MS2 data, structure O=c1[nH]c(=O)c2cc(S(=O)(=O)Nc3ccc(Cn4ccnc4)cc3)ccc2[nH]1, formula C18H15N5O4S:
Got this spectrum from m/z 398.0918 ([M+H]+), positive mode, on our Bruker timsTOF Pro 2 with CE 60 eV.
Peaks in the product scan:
strong (>30%): 106.029 106.066 [C7H8N+] 161.035 [C8H5N2O2+]
medium (5-30%): 69.046 [C3H5N2+] 105.045 133.040 [C7H5N2O+] 134.024 177.030
weak (<5%): 77.040 [C6H5+] 78.035
